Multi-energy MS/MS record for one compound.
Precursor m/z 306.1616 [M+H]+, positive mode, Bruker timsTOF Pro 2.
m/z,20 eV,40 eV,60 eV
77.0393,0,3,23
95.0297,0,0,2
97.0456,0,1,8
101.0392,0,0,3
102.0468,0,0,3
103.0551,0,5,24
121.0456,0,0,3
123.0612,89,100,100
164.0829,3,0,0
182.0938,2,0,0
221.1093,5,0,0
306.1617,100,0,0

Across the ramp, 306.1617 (C16H21FN3O2+) is the base peak at the low end and 123.0612 (C8H8F+) at the high end.
FRAGMENTS	123.0612 C8H8F+
FORMULA	C16H20FN3O2
NAME	(3R,4R)-1-[(4-fluoro-3-methylphenyl)methyl]-4-[(1-methyl-1H-pyrazol-4-yl)oxy]pyrrolidin-3-ol
SMILES	Cc1cc(CN2CC(O)C(Oc3cnn(C)c3)C2)ccc1F
